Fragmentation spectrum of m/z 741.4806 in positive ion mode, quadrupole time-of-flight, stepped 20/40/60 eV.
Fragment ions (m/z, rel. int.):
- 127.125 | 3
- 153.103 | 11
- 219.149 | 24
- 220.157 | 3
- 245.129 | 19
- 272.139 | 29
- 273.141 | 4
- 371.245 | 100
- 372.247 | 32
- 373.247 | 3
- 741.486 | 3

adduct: [2M+H]+
neutral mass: 370.2369
formula: C21H30N4O2
fragments: 371.245 C21H31N4O2+, 272.139 C15H18N3O2+, 219.149 C13H19N2O+
smiles: CC1CCCCN1C(=O)c1ccc(NC(=O)N2CC3CCNCC3C2)cc1
name: rac-(3aR,7aR)-N-[4-(2-methylpiperidine-1-carbonyl)phenyl]-octahydro-1H-pyrrolo[3,4-c]pyridine-2-carboxamide
